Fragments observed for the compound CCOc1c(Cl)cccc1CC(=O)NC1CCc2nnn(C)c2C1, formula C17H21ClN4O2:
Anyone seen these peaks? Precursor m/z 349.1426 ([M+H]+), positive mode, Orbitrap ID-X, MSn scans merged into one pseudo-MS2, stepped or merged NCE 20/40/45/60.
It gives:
m/z: 51.023 Int.: 6; m/z: 54.034 Int.: 5; m/z: 65.038 Int.: 15; m/z: 66.046 Int.: 27; m/z: 67.054 Int.: 5; m/z: 77.038 Int.: 17; m/z: 92.049 Int.: 10; m/z: 93.057 Int.: 100; m/z: 95.049 Int.: 19; m/z: 106.065 Int.: 5; m/z: 108.081 Int.: 38; m/z: 113.015 Int.: 11; m/z: 136.087 Int.: 36; m/z: 141.010 Int.: 24; m/z: 169.005 Int.: 22; m/z: 349.142 Int.: 7
